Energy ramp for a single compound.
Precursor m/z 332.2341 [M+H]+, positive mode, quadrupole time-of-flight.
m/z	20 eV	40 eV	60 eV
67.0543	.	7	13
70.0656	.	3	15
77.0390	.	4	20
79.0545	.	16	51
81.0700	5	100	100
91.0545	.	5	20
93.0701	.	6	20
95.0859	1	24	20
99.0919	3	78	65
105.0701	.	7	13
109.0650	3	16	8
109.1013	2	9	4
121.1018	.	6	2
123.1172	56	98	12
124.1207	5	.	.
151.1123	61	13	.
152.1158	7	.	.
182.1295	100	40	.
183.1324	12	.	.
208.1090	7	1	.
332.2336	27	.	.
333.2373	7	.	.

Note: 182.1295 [C9H16N3O+] is the top peak at low CE, replaced by 81.0700 [C6H9+] once the energy is high.
Q: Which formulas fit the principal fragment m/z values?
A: 182.1295 C9H16N3O+, 151.1123 C10H15O+, 123.1172 C9H15+, 109.0650 C7H9O+, 105.0701 C8H9+, 99.0919 C5H11N2+, 95.0859 C7H11+, 93.0701 C7H9+
Q: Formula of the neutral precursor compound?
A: C19H29N3O2
Q: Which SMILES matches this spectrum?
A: CC(C)=CC1C(C(=O)N2CCN(Cc3cc(C)on3)CC2)C1(C)C
